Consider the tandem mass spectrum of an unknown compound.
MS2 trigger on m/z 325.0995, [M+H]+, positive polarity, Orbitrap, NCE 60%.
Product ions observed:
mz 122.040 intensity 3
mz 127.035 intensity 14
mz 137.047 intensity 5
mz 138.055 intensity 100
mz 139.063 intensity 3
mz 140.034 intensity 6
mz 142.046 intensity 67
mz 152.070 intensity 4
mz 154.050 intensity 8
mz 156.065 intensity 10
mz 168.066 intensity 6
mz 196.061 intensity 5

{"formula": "C15H14F2N2O4", "smiles": "COc1cn(CC(=O)Nc2ccc(F)cc2F)c(CO)cc1=O"}
